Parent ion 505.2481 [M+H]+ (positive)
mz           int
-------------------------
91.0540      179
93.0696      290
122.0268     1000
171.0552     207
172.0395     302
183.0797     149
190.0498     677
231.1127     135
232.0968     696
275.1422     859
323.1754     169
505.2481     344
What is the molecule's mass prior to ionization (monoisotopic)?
504.2406
Formula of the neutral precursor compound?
C25H36N4O5S
What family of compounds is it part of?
Organoheterocyclic compounds / Quinolines and derivatives
Name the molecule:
Velusetrag
2D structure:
CC(C)n1c(=O)c(C(=O)NC2CC3CCC(C2)N3CC(O)CN(C)S(C)(=O)=O)cc2ccccc21
Which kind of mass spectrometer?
Orbitrap ID-X
Collision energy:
merged NCE 15/20/45/60
